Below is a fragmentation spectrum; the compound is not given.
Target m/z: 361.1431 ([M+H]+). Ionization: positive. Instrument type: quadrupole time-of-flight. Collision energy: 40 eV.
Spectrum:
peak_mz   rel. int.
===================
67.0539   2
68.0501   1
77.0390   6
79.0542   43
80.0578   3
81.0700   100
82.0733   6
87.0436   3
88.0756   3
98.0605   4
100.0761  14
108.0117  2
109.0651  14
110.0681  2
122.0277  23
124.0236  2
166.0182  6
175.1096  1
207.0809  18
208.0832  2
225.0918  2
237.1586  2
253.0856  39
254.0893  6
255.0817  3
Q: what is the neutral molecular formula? C15H24N2O6S. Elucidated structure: CS(=O)(=O)N(CC(=O)O)CC1CN(C(=O)C2CC2C2CC2)CCO1.
